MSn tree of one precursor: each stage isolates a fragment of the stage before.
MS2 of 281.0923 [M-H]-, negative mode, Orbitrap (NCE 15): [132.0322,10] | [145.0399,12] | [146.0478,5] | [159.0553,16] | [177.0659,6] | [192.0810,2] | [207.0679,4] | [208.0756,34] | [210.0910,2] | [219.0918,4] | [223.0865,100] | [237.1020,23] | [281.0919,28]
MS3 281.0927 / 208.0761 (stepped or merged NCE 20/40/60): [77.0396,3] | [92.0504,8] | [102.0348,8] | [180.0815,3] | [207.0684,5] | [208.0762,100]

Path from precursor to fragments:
C16H13N2O3-, minus C2H3NO2 gives C14H10NO-
{"formula": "C16H14N2O3", "smiles": "O=C(O)COc1nn(Cc2ccccc2)c2ccccc12", "name": "bendazac"}
